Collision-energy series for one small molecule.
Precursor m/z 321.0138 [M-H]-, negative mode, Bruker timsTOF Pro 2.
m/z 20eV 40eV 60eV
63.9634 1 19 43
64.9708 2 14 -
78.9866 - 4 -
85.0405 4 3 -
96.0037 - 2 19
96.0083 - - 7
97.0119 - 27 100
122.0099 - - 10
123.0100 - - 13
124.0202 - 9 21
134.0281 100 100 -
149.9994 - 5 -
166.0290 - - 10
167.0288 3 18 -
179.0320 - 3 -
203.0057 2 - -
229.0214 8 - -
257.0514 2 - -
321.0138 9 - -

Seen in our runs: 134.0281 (C4H8NO2S-) tops the low-energy scan, 97.0119 (C5H5S-) tops the high-energy scan.
Fragments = 167.0288 C7H7N2OS-; 134.0281 C4H8NO2S-; 97.0119 C5H5S-; 96.0037 C5H4S-; 64.9708 HO2S-; 63.9634 O2S-
Formula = C11H15ClN2O3S2
Smiles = O=C(NCCc1ccc(Cl)s1)N1CCS(=O)(=O)CC1
